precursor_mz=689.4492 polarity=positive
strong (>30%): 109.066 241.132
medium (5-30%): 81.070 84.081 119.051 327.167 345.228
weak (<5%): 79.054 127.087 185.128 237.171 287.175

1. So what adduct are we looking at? [2M+H]+
2. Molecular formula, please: C19H28N4O2
3. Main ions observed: 119.051 C8H7O+, 109.066 C7H9O+, 81.070 C6H9+
4. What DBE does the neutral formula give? 8
5. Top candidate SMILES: CCn1cc(CC(=O)NC2CCN(C(=O)C34CCCC3C4)CC2)cn1
6. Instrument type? Bruker timsTOF Pro 2
7. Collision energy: 60 eV
8. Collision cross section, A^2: 260.0
